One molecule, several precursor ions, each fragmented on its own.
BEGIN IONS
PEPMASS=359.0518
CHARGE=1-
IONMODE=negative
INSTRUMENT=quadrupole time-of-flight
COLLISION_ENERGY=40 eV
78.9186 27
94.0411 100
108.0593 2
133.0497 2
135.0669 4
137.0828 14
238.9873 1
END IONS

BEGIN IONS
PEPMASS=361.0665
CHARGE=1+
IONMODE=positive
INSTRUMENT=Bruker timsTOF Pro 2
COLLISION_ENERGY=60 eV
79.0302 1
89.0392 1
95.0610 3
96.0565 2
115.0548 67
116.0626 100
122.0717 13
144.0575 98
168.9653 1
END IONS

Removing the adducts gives 360.0591 from 359.0518 as [M-H]-, 360.0592 from 361.0665 as [M+H]+.
Formula: C16H17BrN4O
Fragments: from the [M-H]- precursor, 137.0828 C6H9N4-; 135.0669 C6H7N4-; 94.0411 C4H4N3-; 78.9186 Br-
Smiles: O=C(NCCNc1cnccn1)C1CC1c1ccc(Br)cc1
